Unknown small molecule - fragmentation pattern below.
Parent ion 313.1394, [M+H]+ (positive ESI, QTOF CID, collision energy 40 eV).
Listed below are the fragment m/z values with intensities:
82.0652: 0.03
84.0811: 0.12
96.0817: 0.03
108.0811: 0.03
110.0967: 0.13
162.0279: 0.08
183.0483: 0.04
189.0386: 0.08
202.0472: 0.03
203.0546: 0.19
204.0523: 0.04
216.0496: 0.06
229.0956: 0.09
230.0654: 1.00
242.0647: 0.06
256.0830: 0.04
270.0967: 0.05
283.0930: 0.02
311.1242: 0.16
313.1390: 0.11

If [M+H]+ is correct, the neutral compound is 313.1394 - 1.0073 = 312.1321 Da.
Got 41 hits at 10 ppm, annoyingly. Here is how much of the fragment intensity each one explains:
C8H21FN8S2 +2.1 ppm, 93%
C9H21ClN6O4 +2.7 ppm, 86%
C13H15F3N6 +3.5 ppm, 94%
Coverage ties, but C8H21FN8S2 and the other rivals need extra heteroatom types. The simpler C13H15F3N6 is right (+3.5 ppm; RDBE 8).
Major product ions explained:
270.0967 C11H11F3N5+, loss of C2H5N
256.0830 C10H9F3N5+, loss of C3H7N
242.0647 C9H7F3N5+, loss of C4H9N
230.0654 C8H7F3N5+, loss of C5H9N
216.0496 C7H5F3N5+, loss of C6H11N
189.0386 C6H4F3N4+, loss of C7H12N2
110.0967 C7H12N+, loss of C6H4F3N5
108.0811 C7H10N+, loss of C6H6F3N5
84.0811 C5H10N+, loss of C8H6F3N5
Cleavage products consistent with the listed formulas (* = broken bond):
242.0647 *CCN(C*)c1cc(C(F)(F)F)nc2ncnn12
189.0386 *c1cc(C(F)(F)F)nc2ncnn12
110.0967 *CCN1CCCC1C*
108.0811 *CCN1CCCC1C*
Annotated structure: 7-{octahydropyrrolo[1,2-a]pyrazin-2-yl}-5-(trifluoromethyl)-[1,2,4]triazolo[1,5-a]pyrimidine (C13H15F3N6), FC(F)(F)c1cc(N2CCN3CCCC3C2)n2ncnc2n1
